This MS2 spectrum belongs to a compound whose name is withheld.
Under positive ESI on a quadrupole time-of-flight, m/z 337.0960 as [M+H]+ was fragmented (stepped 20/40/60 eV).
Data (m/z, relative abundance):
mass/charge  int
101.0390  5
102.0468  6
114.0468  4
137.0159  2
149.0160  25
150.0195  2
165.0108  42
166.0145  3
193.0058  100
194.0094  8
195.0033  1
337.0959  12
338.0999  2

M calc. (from [M+H]+): 337.0960 - 1.0073 = 336.0887 Da
We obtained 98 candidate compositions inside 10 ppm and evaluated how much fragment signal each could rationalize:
C11H14F2N4O6 +1.7 ppm, 73%
C9H16F4N4O3S +2.4 ppm, 89%
C16H17ClN2O4 +3.1 ppm, 98%
C15H17N2O5P +3.6 ppm, 86%
C13H19F2N2O2PS +4.3 ppm, 96%
Taking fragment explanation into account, C16H17ClN2O4 ranks highest (+3.1 ppm; RDBE 9).
Annotated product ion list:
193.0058 C10H6ClO2+, loss of C6H12N2O2
165.0108 C9H6ClO+, loss of C7H12N2O3
149.0160 C9H6Cl+, loss of C7H12N2O4
102.0468 C8H6+, loss of C8H12ClN2O4
101.0390 C8H5+, loss of C8H13ClN2O4
Everything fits 4-(6-chloro-2H-chromene-3-carbonyl)-N-methylmorpholine-2-carboxamide, C16H17ClN2O4, SMILES CNC(=O)C1CN(C(=O)C2=Cc3cc(Cl)ccc3OC2)CCO1.
